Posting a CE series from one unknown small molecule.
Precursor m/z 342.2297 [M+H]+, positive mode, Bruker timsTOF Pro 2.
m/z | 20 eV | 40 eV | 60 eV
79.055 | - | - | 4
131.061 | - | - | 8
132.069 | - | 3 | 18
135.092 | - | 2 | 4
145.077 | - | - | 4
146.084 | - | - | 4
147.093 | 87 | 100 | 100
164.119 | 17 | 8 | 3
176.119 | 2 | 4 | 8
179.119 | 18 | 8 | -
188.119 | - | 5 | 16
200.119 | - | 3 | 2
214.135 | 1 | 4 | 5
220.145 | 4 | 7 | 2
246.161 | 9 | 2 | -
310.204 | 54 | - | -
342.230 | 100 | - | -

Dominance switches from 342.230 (C19H28N5O+) to 147.093 (C9H11N2+) across the collision energy range.
Note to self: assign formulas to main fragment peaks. 310.204 C18H24N5+; 188.119 C11H14N3+; 179.119 C10H15N2O+; 164.119 C9H14N3+; 147.093 C9H11N2+; 132.069 C8H8N2+. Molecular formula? C19H27N5O. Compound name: 4-[(2S,4R)-2-(4,5-dimethyl-1H-imidazol-2-yl)-4-methoxypyrrolidin-1-yl]-2-methyl-5,6,7,8-tetrahydroquinazoline. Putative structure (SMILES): COC1CC(c2nc(C)c(C)[nH]2)N(c2nc(C)nc3c2CCCC3)C1.
